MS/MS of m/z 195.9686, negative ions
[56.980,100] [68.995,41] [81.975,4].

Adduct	[M-H]-
Candidate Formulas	C4H5Cl2N3O2 (0.0 ppm), C5H2F3NO2S (+0.2 ppm)
Formula	C5H2F3NO2S
Fragments	81.975 C3NS-, 68.995 CF3-
Groups	carboxylic acid, thiazole, trifluoromethyl
Smiles	O=C(O)c1csc(C(F)(F)F)n1
Instrument	Orbitrap ID-X
Collision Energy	NCE 60
